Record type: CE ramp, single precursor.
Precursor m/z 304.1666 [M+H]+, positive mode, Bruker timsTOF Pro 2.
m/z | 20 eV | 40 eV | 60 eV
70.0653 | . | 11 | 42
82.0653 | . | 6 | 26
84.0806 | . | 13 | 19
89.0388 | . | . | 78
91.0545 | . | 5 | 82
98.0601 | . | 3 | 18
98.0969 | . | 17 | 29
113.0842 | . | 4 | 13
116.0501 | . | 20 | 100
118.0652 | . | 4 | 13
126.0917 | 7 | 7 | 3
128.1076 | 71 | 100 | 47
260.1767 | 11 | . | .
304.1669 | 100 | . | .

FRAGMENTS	260.1767 C15H22N3O+; 128.1076 C7H14NO+; 113.0842 C6H11NO+; 98.0969 C6H12N+; 98.0601 C5H8NO+; 91.0545 C7H7+; 89.0388 C7H5+; 84.0806 C5H10N+
FORMULA	C16H21N3O3
NAME	4-[2-(2-methylmorpholin-4-yl)ethyl]-3-(2-methylphenyl)-4,5-dihydro-1,2,4-oxadiazol-5-one
SMILES	c1ccc(C)c(-c2noc(=O)n2CCN2CCOC(C)C2)c1
